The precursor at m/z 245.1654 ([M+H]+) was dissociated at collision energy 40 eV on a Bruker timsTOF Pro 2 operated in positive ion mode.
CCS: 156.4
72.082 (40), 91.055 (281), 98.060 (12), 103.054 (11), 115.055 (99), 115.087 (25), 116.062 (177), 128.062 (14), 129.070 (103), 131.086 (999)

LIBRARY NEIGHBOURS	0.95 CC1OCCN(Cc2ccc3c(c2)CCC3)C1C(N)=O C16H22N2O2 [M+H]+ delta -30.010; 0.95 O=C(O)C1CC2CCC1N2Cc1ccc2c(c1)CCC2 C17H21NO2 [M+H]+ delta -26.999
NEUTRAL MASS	244.1576
CANDIDATE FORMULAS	C15H20N2O (+2.3 ppm), C13H25O2P (-4.5 ppm), C14H25ClO (-5.2 ppm), C10H20F4N2 (+7.6 ppm), C8H17FN8 (+8.6 ppm); 6 CHNOPSFCl formulas within 10 ppm
FORMULA	C15H20N2O
PRECURSOR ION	C15H21N2O+
DIAGNOSTIC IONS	91.055 = benzyl/tropylium
NAME	3-methyl-1-(4-methyl-2,3-dihydro-1H-inden-1-yl)-3-(prop-2-en-1-yl)urea
SMILES	C=CCN(C)C(=O)NC1CCc2c(C)cccc21
